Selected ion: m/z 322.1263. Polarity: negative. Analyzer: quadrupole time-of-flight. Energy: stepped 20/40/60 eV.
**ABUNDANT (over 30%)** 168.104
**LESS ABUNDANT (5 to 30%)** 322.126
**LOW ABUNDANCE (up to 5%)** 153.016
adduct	[M-H]-
neutral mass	323.1333
formula	C17H19F2NO3
name	1-[2-(2,3-difluorophenyl)acetyl]-octahydro-1H-indole-2-carboxylic acid
smiles	C1C2CCCCC2N(C(=O)Cc2cccc(F)c2F)C1C(=O)O
